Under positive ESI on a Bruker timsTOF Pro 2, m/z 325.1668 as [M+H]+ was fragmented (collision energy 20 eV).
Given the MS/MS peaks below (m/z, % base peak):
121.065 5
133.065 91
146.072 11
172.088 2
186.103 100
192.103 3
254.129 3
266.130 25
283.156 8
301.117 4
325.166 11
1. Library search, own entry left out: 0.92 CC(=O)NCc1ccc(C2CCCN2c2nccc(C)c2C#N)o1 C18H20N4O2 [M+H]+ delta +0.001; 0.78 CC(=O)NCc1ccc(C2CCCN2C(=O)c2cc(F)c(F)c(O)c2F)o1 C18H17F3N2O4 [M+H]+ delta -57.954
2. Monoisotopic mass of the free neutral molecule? 324.1586
3. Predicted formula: C18H20N4O2
4. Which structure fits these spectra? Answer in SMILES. CC(=O)NCc1ccc(C2CCCN2c2nc(C)ccc2C#N)o1
